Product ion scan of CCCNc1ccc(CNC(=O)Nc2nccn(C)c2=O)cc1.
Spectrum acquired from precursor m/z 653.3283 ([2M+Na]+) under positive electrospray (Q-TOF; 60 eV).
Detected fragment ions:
[148.0479]=0.70,[148.1126]=1.00,[170.0947]=0.34,[174.0274]=0.61,[187.1193]=0.07
[191.0545]=0.20
CCS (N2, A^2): 255.4
